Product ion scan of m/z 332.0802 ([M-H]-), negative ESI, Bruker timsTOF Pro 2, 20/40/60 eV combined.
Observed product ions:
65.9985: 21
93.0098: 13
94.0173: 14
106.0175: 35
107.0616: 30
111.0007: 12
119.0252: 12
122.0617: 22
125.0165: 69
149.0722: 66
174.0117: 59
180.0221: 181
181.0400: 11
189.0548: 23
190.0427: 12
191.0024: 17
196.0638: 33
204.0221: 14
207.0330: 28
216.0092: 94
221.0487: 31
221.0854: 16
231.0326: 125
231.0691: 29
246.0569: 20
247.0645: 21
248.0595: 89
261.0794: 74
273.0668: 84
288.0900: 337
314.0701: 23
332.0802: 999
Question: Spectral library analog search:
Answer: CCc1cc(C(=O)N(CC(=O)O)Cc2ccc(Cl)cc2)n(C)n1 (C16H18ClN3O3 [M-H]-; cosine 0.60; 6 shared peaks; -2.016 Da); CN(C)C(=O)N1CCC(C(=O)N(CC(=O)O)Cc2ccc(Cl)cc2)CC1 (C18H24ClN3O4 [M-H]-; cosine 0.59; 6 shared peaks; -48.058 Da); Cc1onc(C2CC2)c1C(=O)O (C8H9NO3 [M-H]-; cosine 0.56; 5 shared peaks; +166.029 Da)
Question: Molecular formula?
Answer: C16H16ClN3O3
Question: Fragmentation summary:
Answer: 288.0900 C15H15ClN3O-, 248.0595 C12H11ClN3O-, 231.0326 C12H8ClN2O-, 180.0221 C9H7ClNO-, 125.0165 C7H6Cl-
Question: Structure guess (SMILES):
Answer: O=C(O)CN(Cc1ccc(Cl)cc1)C(=O)c1cnn(C2CC2)c1
